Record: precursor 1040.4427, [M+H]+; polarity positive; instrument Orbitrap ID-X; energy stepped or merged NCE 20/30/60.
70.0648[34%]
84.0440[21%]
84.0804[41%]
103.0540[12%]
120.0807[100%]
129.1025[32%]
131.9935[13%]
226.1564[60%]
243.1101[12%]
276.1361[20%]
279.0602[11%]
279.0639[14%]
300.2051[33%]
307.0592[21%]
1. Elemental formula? C46H65N13O11S2
2. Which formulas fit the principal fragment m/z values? 120.0807 C8H10N+; 70.0648 C4H8N+
3. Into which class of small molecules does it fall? Organic acids and derivatives > Carboxylic acids and derivatives > Amino acids, peptides, and analogues
4. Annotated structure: NCCCCC(NC(=O)C1CCCN1C(=O)C1CSSCC(N)C(=O)NC(Cc2ccccc2)C(=O)NC(Cc2ccccc2)C(=O)NC(CCC(N)=O)C(=O)NC(CC(N)=O)C(=O)N1)C(=O)NCC(N)=O
5. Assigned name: Felypressin
